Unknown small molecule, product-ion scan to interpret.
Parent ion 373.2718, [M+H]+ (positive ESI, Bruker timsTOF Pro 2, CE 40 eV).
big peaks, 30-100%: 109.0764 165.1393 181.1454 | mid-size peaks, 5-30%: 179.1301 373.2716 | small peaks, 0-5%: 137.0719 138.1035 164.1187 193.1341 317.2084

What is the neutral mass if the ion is [M+H]+? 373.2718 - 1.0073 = 372.2645 Da.
formula_candidates=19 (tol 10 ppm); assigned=C20H32N6O; error=+2.1 ppm; rdbe=8
MS2 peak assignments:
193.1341 C11H17N2O+, loss of C9H16N4
181.1454 C9H17N4+, loss of C11H16N2O
179.1301 C9H15N4+, loss of C11H18N2O
165.1393 C10H17N2+, loss of C10H16N4O
164.1187 C9H14N3+, loss of C11H19N3O
109.0764 C6H9N2+, loss of C14H24N4O
Substructures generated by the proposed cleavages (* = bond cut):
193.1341 *C(=O)Cc1c(C)nn(CC(C)C)c1C
181.1454 *N1CCC(c2n[nH]c(CC)n2)CC1
179.1301 *N1CCC(c2n[nH]c(CC)n2)CC1
165.1393 *Cc1c(C)nn(CC(C)C)c1C
Candidate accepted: c1(C)c(CC(=O)N2CCC(c3n[nH]c(CC)n3)CC2)c(C)nn1CC(C)C, C20H32N6O.
